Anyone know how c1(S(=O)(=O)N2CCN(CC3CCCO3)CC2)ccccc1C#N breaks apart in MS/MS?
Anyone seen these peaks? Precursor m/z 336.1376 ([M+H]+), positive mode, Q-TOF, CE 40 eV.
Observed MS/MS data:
strong (>30%): 99.0919 [C5H11N2+]
medium (5-30%): 264.0809 [C12H14N3O2S+] 125.1078 [C7H13N2+] 128.1071 [C7H14NO+] 336.1381 [C16H22N3O3S+]
weak (<5%): 169.1339 [C9H17N2O+] 85.0648 [C5H9O+] 85.0764 [C4H9N2+] 97.0766 [C5H9N2+] 84.0682 [C4H8N2+] 70.0654 [C4H8N+]
